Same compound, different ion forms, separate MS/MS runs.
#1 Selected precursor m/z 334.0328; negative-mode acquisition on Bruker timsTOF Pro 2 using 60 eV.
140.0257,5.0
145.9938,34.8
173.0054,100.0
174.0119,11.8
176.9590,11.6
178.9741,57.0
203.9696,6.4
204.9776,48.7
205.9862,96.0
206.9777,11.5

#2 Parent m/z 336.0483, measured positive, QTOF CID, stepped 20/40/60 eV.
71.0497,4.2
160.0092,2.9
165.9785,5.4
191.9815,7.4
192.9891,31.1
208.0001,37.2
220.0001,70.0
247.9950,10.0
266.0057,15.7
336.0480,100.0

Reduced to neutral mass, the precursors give 335.0401 from 334.0328 as [M-H]-; 335.0410 from 336.0483 as [M+H]+.
Which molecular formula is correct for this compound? C14H13N3O3S2. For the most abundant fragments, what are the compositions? from the [M-H]- precursor, 205.9862 C8H4N3S2-, 203.9696 C8H2N3S2-. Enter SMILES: c12ccc3scnc3c1sc(NC(=O)COC1CCOC1)n2.
